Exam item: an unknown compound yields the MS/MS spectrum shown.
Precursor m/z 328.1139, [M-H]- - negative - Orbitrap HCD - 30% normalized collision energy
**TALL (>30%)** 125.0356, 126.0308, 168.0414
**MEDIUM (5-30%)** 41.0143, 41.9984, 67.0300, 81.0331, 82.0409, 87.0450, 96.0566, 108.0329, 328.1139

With [M-H]- as the ion type, we get M = 328.1139 + 1.0073 = 329.1212.
For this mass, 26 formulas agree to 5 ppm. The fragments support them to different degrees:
C14H20FN3O3S +0.7 ppm, 100%
C13H19N3O7 -3.4 ppm, 100%
C9H15F4N7O2 -3.5 ppm, 68%
C8H21FN7O2PS +3.9 ppm, 100%
Tied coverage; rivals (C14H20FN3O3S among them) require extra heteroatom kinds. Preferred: C13H19N3O7, -3.4 ppm, RDBE 6.
Interpreting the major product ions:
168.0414 C6H6N3O3-, loss of C7H12O4
126.0308 C4H4N3O2-, loss of C9H14O5
125.0356 C5H5N2O2-, loss of C8H13NO5
108.0329 C5H4N2O-, loss of C8H14NO6
87.0450 C4H7O2-, loss of C9H11N3O5
67.0300 C3H3N2-, loss of C10H15NO7
41.9984 CNO-, loss of C12H18N2O6; cyanate
Substructure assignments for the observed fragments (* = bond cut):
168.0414 *C(O)C(*)n1ccc(NO)nc1=O
126.0308 *n1ccc(NO)nc1=O
87.0450 *OC(=O)C(C)C
Which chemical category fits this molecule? Nucleosides, nucleotides, and analogues > Pyrimidine nucleosides
Identified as CC(C)C(=O)OCC1OC(n2ccc(NO)nc2=O)C(O)C1O (molecular formula C13H19N3O7).
